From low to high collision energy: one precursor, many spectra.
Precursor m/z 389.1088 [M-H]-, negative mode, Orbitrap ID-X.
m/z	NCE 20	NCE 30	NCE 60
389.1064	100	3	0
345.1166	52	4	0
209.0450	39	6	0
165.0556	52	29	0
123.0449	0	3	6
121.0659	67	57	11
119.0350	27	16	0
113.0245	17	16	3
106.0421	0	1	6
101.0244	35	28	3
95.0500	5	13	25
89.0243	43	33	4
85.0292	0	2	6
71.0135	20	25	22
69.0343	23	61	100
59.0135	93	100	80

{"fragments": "209.0450 C10H9O5-, 165.0556 C9H9O3-, 121.0659 C8H9O-, 119.0350 C4H7O4-, 113.0245 C5H5O3-, 101.0244 C4H5O3-, 95.0500 C6H7O-, 89.0243 C3H5O3-", "formula": "C16H22O11", "np_class": "Terpenoids > Monoterpenoids > Secoiridoid monoterpenoids", "smiles": "C=CC1C(OC2OC(CO)C(O)C(O)C2O)OC=C(C(=O)O)C1CC(=O)O", "name": "Secologanoside"}
